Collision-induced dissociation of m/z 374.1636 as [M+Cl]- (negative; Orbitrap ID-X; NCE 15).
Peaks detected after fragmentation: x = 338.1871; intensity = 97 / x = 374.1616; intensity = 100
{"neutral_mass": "339.1947", "candidate_formulas": "C20H25N3O2 (-1.4 ppm), C11H27FN7O2P (-1.7 ppm), C15H25F4N3O (+2.4 ppm); 14 CHNOPSFCl formulas within 5 ppm", "formula": "C20H25N3O2", "precursor_ion": "C20H25ClN3O2-", "fragments": "338.1871 C20H24N3O2-", "rdbe": "10", "smiles": "c1cc(=O)n(CCN2CCCC2)cc1C(=O)Nc1ccc(CC)cc1", "name": "N-(4-ETHYLPHENYL)-6-OXO-1-[2-(PYRROLIDIN-1-YL)ETHYL]-1,6-DIHYDROPYRIDINE-3-CARBOXAMIDE"}
